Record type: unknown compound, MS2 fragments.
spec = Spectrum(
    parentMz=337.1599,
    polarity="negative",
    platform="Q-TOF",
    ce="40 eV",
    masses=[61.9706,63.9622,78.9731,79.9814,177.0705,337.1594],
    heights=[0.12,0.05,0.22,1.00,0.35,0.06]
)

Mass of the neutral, [M-H]- basis: 337.1599 + 1.0073 = 338.1672 Da
44 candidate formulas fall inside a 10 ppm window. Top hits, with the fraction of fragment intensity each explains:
C14H27FN2O4S -1.1 ppm, 100%
C17H26N2O3S +2.3 ppm, 100%
C11H27N6O2PS +5.3 ppm, 100%
C14H30N2O3S2 -7.7 ppm, 100%
On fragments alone C17H26N2O3S and C14H30N2O3S2 are a draw. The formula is C17H26N2O3S (+2.3 ppm, RDBE 6).
Consistent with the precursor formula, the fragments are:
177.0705 C6H13N2O2S-, loss of C11H12O
79.9814 H2NO2S-, loss of C17H23NO
78.9731 HNO2S-, loss of C17H24NO
63.9622 O2S-, loss of C17H25N2O
61.9706 NOS-, loss of C17H25NO2
So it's Cc1ccc(CCC(=O)N2CCC(CS(N)(=O)=O)CC2)c(C)c1, which fits C17H26N2O3S.
